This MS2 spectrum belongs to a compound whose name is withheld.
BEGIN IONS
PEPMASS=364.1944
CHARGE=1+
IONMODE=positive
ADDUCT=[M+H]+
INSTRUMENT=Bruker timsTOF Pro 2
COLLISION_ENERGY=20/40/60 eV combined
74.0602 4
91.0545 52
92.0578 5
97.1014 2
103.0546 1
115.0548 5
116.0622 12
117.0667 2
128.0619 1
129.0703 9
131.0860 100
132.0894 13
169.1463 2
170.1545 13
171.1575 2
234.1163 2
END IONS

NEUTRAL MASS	363.1868
PRECURSOR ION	C20H30NO3S+
FRAGMENTS	170.1545 C10H20NO+; 131.0860 C10H11+; 129.0703 C10H9+; 116.0622 C9H8+; 115.0548 C9H7+; 91.0545 C7H7+; 74.0602 C3H8NO+
DIAGNOSTIC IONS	91.0545 = benzyl/tropylium
FORMULA	C20H29NO3S
RDBE	7
GROUPS	amide; benzene ring
SMILES	CC1CCCCC1NC(=O)C(C)S(=O)(=O)Cc1ccccc1C1CC1
